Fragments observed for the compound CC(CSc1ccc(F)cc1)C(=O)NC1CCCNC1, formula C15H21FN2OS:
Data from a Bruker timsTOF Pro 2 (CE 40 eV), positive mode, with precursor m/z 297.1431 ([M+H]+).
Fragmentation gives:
S (> 30 %):
84.081 [C5H10N+] 127.002 [C6H4FS+] 141.017 [C7H6FS+] 169.048 [C9H10FS+]
M (5–30 %):
167.033 [C9H8FS+]
W (≤ 5 %):
73.011 [C3H5S+] 83.030 135.061 152.108 [C9H14NO+]
